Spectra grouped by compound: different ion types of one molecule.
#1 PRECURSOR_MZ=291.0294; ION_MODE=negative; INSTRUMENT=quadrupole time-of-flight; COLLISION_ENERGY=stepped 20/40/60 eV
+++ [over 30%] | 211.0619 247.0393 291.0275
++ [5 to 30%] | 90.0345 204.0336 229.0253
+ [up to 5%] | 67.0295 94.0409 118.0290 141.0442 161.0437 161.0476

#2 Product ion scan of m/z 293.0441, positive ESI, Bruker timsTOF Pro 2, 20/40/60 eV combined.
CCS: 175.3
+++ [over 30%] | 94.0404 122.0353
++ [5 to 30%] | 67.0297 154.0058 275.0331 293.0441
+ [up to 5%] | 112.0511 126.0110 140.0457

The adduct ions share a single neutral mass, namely 292.0367 from 291.0294 as [M-H]-; 292.0368 from 293.0441 as [M+H]+.
Neutral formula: C12H9ClN4O3
Interpreted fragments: from the [M+H]+ precursor, 275.0331 C12H8ClN4O2+; 154.0058 C7H5ClNO+; 122.0353 C5H4N3O+; 94.0404 C4H4N3+
Molecular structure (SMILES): Nc1nccnc1C(=O)Nc1cc(Cl)cc(C(=O)O)c1
